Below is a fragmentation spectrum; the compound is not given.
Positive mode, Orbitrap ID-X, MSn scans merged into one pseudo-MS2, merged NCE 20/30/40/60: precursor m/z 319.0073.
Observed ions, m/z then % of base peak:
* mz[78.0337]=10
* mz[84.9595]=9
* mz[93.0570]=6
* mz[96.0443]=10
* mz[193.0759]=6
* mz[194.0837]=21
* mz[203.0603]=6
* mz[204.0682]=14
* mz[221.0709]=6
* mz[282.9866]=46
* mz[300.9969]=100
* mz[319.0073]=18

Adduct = [M+H]+
Formula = C14H11BrN2O2
Smiles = O=C1Nc2ccc(Br)cc2C1(O)Cc1ccccn1
